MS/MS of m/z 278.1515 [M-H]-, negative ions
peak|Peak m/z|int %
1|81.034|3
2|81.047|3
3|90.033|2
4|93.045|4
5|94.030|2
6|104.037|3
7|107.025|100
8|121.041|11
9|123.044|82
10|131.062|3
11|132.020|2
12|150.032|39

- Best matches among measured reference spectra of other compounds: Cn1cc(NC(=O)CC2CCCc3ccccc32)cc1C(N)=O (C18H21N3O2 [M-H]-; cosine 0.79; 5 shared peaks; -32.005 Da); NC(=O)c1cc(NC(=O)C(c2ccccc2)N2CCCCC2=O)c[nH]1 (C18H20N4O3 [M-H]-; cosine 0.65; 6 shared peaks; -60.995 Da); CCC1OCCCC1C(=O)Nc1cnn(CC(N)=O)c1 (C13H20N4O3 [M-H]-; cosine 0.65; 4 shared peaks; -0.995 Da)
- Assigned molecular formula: C14H21N3O3
- Proposed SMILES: CCC1OCCCC1C(=O)Nc1cc(C(N)=O)n(C)c1
- What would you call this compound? 4-(2-ethyloxane-3-amido)-1-methyl-1H-pyrrole-2-carboxamide
- MS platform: Bruker timsTOF Pro 2
- CE: 60 eV
- CCS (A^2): 174.3
